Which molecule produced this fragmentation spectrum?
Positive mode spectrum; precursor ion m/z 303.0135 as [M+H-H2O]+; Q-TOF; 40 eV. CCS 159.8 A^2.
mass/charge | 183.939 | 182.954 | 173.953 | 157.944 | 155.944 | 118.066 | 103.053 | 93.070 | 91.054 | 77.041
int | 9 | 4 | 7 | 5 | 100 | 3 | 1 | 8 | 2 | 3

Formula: C14H13BrN2O2
Smiles: c1(CNC(=O)c2ncccc2Br)ccccc1CO
Name: 3-bromo-N-{[2-(hydroxymethyl)phenyl]methyl}pyridine-2-carboxamide
